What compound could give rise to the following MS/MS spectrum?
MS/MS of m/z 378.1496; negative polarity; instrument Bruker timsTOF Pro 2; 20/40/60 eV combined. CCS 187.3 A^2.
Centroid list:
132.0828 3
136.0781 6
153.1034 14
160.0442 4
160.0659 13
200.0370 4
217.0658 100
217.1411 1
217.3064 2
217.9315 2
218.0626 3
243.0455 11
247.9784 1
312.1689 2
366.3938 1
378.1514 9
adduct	[M-H]-
formula	C18H25N3O4S
smiles	CCc1cccc(CNC(=O)N2CC3(C2)C(C(=O)NC)CCS3(=O)=O)c1
